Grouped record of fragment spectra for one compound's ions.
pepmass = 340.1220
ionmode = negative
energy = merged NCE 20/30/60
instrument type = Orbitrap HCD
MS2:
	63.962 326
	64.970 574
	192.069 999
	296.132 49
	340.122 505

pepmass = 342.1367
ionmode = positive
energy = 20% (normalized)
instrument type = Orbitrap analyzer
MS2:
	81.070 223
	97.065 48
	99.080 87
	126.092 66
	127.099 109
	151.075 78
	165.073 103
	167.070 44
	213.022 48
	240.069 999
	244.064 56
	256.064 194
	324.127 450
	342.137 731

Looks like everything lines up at 341.1293 from 340.1220 as [M-H]-; 341.1294 from 342.1367 as [M+H]+ neutral.
State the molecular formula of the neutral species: C16H23NO5S
Assign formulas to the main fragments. from the [M-H]- precursor, 296.132 C15H22NO3S-, 192.069 C7H14NO3S-, 64.970 HO2S-, 63.962 O2S-
Deduced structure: Cc1cc(C(=O)O)cc(S(=O)(=O)N(C)CC2CCCOC2)c1C
